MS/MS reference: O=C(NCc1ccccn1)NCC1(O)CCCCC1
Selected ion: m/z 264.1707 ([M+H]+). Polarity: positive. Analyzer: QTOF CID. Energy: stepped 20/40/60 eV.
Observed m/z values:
#m/e,INTENSITY
65.0386,0.07
92.0494,1.00
95.0853,0.06
109.0761,0.64
112.1120,0.07
130.1227,0.04
135.0558,0.72
246.1598,0.06
264.1710,0.03
Collision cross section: 163.4
